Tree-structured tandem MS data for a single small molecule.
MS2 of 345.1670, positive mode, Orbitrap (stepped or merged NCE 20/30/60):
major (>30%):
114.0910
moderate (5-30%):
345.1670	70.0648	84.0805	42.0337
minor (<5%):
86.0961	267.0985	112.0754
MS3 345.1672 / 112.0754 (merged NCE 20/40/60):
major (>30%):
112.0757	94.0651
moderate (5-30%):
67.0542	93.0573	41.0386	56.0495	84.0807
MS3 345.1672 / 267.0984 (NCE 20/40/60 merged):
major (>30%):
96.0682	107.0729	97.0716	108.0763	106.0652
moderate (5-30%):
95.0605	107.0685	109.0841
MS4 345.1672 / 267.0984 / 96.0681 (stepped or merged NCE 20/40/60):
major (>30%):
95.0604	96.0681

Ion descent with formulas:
C16H21N6O3+, minus C10H11N5O2 gives C6H10NO+
C16H21N6O3+, minus C3H10O2 gives C13H11N6O+, minus C8H3N4O gives C5H8N2+
What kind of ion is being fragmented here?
[M+H]+
Deduce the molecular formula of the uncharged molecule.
C16H20N6O3
Putative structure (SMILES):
NC(=O)c1ccc(C(=O)Nc2cnn(CCN3CCOCC3)c2)nc1
